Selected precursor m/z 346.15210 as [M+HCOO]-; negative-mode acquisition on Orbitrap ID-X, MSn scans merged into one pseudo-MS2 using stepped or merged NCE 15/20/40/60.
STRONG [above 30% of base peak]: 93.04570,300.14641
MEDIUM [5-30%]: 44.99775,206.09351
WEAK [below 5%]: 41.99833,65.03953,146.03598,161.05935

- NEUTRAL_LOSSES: CH2O2 (formic acid from the adduct) to 300.14641
- Formula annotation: C15H19N5O2
- Please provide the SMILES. Cc1nnccc1C(=O)NCC1(c2cnn(C)c2)CCCO1
